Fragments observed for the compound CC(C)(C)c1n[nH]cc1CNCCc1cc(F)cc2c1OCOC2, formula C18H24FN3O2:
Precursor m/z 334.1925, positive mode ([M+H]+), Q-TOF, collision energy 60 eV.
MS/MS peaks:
mz,intensity
77.039,3
81.045,3
83.061,9
95.061,36
103.055,4
109.076,5
121.077,13
122.084,100
123.061,10
137.108,23
151.056,14
